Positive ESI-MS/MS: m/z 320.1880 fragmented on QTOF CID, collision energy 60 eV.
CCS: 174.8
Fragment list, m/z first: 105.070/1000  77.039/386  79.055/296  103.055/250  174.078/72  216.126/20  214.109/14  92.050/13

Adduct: [M+H]+
Neutral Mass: 319.1797
Precursor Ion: C19H22N5+
Formula: C19H21N5
Rdbe: 12
Smiles: Cc1ccccc1Cn1c(-c2ccccn2)nnc1N1CCCC1
